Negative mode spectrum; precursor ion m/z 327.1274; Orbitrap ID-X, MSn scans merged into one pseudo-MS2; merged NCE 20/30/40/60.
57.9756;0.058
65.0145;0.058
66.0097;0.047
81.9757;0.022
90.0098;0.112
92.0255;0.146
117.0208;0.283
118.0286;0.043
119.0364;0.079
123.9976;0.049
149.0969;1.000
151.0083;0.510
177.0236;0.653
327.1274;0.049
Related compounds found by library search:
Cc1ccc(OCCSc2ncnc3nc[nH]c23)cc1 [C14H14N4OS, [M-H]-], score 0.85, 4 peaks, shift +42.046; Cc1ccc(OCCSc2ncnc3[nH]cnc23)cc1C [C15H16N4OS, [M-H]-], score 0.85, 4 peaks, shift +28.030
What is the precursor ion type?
[M-H]-
Neutral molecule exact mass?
328.1358
Determine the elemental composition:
C17H20N4OS
MS2 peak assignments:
177.0236 C7H5N4S-, 151.0083 C5H3N4S-, 149.0969 C10H13O-
Q: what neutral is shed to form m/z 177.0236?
C10H14O
Ring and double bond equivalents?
10
Functional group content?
thioether, benzene ring, imidazole, pyrimidine
Write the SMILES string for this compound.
Cc1ccc(C(C)C)c(OCCSc2ncnc3nc[nH]c23)c1
